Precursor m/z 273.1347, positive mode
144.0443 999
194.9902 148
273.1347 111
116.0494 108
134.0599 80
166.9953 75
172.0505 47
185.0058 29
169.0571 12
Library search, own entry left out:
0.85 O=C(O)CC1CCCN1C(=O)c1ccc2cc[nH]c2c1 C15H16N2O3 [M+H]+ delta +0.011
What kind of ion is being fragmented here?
[M+H]+
Neutral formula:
C14H16N4O2
Report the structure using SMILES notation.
COC1CCN(C(=O)c2cccc(-n3ccnn3)c2)C1
Annotated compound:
1-{3-[(3R)-3-methoxypyrrolidine-1-carbonyl]phenyl}-1H-1,2,3-triazole
MS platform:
Orbitrap ID-X
Energy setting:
30% (normalized)
